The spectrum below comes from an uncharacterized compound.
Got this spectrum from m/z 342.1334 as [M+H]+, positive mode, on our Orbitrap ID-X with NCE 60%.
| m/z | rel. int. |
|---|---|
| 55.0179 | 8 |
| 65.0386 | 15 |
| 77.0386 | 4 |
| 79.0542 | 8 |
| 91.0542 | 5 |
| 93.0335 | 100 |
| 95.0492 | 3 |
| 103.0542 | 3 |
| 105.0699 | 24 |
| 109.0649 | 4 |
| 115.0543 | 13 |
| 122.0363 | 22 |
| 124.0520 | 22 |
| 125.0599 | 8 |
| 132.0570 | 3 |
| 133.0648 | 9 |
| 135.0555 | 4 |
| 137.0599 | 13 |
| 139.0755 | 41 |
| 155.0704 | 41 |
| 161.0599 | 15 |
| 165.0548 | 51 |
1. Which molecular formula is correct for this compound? C19H19NO5
2. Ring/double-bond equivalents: 11
3. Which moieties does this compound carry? amide, methoxy, benzene ring, furan
4. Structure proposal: c1c(OC)cc(OC)cc1C(=O)NCC(c1ccco1)c1ccco1
5. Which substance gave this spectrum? N-[2,2-bis(furan-2-yl)ethyl]-3,5-dimethoxybenzamide
